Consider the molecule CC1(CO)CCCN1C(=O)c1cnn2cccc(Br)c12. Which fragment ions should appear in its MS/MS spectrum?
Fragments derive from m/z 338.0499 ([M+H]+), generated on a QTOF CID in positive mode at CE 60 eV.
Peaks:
+++ 30-100% | 116.0374 194.9555 222.9505
++ 5-30% | 88.0315 90.0345 115.0306 144.0324 167.9451
+ 0-5% | 89.0265 166.9494
